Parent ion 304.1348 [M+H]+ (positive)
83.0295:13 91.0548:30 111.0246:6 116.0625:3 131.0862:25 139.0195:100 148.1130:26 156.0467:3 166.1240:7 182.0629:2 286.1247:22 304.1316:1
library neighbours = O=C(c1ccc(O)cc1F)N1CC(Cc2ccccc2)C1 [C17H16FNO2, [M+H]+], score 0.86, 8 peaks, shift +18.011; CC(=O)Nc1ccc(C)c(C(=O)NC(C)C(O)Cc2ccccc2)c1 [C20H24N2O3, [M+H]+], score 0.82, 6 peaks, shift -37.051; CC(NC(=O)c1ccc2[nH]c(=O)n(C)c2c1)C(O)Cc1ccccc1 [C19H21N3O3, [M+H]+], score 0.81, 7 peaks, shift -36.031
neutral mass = 303.1271
candidate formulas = C9H20ClF2N5O2 (+0.5 ppm), C17H18FNO3 (+1.5 ppm), C10H21N7S2 (-8.1 ppm); 35 CHNOPSFCl formulas within 10 ppm
formula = C17H18FNO3
precursor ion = C17H19FNO3+
fragments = 286.1247 C17H17FNO2+, 156.0467 C7H7FNO2+, 139.0195 C7H4FO2+, 116.0625 C9H8+, 111.0246 C6H4FO+, 83.0295 C5H4F+
groups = amide, phenol, alcohol, benzene ring, aryl fluoride
smiles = c1(CC(O)C(C)NC(=O)c2ccc(O)cc2F)ccccc1
name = 2-fluoro-4-hydroxy-N-(3-hydroxy-4-phenylbutan-2-yl)benzamide
instrument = Bruker timsTOF Pro 2
collision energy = 20/40/60 eV combined
ccs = 170.7
